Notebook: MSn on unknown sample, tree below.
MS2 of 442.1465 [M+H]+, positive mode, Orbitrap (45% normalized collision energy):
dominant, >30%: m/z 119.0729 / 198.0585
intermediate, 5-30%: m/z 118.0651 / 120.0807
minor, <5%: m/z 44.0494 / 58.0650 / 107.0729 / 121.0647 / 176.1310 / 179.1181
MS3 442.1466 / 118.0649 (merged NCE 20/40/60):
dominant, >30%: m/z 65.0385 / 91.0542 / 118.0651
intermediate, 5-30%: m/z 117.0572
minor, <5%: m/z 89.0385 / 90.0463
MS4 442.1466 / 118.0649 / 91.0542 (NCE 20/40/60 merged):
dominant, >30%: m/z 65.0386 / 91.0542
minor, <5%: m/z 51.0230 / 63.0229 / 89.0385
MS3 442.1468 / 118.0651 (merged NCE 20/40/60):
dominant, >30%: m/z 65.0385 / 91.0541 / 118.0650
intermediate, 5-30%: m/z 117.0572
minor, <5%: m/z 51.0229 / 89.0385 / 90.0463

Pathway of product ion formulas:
C19H28N3O5S2+, minus C11H20N2O5S2 gives C8H8N+, minus CHN gives C7H7+
Which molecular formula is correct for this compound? C19H27N3O5S2. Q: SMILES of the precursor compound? CN(CCOc1ccc(NS(C)(=O)=O)cc1)CCc1ccc(NS(C)(=O)=O)cc1. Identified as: Dofetilide.
